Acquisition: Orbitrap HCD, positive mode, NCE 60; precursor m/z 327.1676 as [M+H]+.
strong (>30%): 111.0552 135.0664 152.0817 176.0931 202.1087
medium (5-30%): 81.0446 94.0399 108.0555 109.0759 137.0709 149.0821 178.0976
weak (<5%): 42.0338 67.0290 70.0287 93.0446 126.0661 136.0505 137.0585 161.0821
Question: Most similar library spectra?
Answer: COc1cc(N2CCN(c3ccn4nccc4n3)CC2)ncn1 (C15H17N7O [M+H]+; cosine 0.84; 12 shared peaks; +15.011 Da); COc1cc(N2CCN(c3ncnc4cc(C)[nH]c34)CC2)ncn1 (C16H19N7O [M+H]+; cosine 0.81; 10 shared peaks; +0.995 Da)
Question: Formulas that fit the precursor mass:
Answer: C15H18N8O (-0.1 ppm), C14H31ClN2S2 (-4.3 ppm), C14H22F4N2O2 (-4.3 ppm); 19 CHNOPSFCl formulas within 5 ppm
Question: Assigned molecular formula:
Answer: C15H18N8O
Question: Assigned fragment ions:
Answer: 202.1087 C10H12N5+, 176.0931 C8H10N5+, 152.0817 C7H10N3O+, 149.0821 C7H9N4+, 137.0709 C7H9N2O+, 135.0664 C6H7N4+, 111.0552 C5H7N2O+, 108.0555 C5H6N3+
Question: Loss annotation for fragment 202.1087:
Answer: C5H7N3O
Question: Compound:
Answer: 4-methoxy-6-(4-{3-methyl-[1,2,4]triazolo[4,3-a]pyrazin-8-yl}piperazin-1-yl)pyrimidine
Question: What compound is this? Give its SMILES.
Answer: COc1cc(N2CCN(c3nccn4c(C)nnc34)CC2)ncn1
